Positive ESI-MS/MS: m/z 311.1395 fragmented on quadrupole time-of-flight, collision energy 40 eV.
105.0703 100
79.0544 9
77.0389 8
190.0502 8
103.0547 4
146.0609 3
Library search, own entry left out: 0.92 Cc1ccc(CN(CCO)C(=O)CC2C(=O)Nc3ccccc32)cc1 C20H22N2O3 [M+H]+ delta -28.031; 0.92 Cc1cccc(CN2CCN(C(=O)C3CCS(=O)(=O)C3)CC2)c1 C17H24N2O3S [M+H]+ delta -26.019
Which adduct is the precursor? [M+H]+
If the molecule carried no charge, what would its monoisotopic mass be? 310.1317
Write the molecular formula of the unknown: C18H18N2O3
Determine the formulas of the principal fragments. 105.0703 C8H9+, 79.0544 C6H7+, 77.0389 C6H5+
Single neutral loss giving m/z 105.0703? C10H10N2O3
Are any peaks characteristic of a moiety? 77.0389 = phenyl
DBE: 11
Compound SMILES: c1cc(C)ccc1CNC(=O)c1ccc(N2CCOC2=O)cc1
